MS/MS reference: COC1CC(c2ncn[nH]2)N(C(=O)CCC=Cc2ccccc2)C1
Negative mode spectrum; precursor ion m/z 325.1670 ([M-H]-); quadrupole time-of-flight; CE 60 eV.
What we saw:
93.021 0.557 (C3HN4-) / 94.041 0.112 (C4H4N3-) / 106.042 0.105 (C5H4N3-) / 108.057 1.000 (C5H6N3-) / 118.041 0.187 (C6H4N3-)
133.052 0.578 (C6H5N4-) / 135.068 0.654 (C6H7N4-) / 167.094 0.260 (C7H11N4O-)
